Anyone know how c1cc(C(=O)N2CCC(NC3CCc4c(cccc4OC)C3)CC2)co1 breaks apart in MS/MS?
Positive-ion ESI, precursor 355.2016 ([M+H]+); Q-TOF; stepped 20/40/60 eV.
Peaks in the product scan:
355.2026	100	C21H27N2O3+
161.0968	89	C11H13O+
95.0133	59	C5H3O2+
178.0866	29	C10H12NO2+
146.0730	20	C10H10O+
91.0550	16	C7H7+
195.1134	15	C10H15N2O2+
CCS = 181.9
